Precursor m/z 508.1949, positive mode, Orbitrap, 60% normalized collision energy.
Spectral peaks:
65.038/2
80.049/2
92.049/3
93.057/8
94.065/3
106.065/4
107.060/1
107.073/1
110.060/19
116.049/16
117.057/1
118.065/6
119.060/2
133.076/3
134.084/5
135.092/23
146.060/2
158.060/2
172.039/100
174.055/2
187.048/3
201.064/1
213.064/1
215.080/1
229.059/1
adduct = [M+H]+
neutral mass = 507.1882
formula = C27H24F3N5O2
fragments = 172.039 C10H6NO2+; 135.092 C8H11N2+; 133.076 C8H9N2+; 118.065 C8H8N+; 116.049 C8H6N+; 106.065 C7H8N+; 94.065 C6H8N+; 92.049 C6H6N+
smiles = O=C(Nc1cc(C(F)(F)F)ccc1N1CCN(Cc2ccccn2)CC1)c1ccc(-c2ccncc2)o1
name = SPHINX31
